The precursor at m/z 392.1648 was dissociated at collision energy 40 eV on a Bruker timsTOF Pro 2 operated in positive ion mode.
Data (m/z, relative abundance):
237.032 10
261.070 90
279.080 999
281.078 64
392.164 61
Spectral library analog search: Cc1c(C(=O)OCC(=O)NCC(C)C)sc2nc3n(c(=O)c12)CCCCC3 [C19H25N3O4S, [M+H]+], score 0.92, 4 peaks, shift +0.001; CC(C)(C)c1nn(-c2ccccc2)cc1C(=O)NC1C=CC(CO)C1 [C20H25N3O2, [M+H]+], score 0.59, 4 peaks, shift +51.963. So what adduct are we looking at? [M+H]+. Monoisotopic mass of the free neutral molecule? 391.1566. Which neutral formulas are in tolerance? C18H23FN5O2P (+0.5 ppm), C19H25N3O4S (+2.4 ppm), C11H24ClF2N7O4 (+7.4 ppm), C16H26F5NO2S (-7.5 ppm), C24H25NO2S (-7.9 ppm); 106 CHNOPSFCl formulas within 10 ppm. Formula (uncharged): C19H25N3O4S. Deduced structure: Cc1c(C(=O)OCC(=O)NC(C)(C)C)sc2nc3n(c(=O)c12)CCCCC3.
